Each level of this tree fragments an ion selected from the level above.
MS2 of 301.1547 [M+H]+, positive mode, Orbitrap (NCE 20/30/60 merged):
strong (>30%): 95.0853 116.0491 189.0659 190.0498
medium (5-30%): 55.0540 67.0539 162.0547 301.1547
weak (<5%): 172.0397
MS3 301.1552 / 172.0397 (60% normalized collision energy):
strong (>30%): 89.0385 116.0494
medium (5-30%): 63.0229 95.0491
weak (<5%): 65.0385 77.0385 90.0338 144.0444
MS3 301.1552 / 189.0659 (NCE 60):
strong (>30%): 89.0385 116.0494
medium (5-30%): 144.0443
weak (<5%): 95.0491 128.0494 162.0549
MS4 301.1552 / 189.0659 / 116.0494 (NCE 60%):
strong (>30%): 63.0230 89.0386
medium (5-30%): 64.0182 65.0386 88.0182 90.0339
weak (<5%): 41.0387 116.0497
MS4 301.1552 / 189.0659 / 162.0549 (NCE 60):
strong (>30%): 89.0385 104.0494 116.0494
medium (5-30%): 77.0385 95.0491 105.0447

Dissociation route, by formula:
C17H21N2O3+, minus C7H15NO gives C10H6NO2+
C17H21N2O3+, minus C7H12O gives C10H9N2O2+, minus C2H3NO2 gives C8H6N+
C17H21N2O3+, minus C7H12O gives C10H9N2O2+, minus CHN gives C9H8NO2+
Provide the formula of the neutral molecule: C17H20N2O3
Enter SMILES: c1(-c2ccccc2)nc(C(=O)NC2CCC(CO)CC2)co1
